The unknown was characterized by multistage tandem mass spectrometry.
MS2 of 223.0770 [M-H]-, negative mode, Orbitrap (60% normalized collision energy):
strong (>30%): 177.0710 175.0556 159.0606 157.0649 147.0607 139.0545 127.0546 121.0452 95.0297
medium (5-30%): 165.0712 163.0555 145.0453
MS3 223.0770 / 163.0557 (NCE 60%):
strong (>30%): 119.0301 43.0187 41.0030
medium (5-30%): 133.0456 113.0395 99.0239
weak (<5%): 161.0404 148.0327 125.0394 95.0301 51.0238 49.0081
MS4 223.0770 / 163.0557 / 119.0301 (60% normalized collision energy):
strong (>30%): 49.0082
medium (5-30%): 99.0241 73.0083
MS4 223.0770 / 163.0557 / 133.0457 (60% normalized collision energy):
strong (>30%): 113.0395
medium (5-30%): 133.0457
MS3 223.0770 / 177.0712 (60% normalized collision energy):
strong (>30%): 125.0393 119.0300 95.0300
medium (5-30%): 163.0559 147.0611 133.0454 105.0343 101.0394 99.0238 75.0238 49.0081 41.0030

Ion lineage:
C12H12FO3-, minus C2H4O2 gives C10H8FO-, minus C2H4O gives C8H4F-
C12H12FO3-, minus C2H4O2 gives C10H8FO-, minus CH2O gives C9H6F-
C12H12FO3-, minus CH2O2 gives C11H10FO-
1. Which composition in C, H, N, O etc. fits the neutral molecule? C12H13FO3
2. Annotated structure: O=C(O)C1(c2ccc(F)cc2)CCOCC1
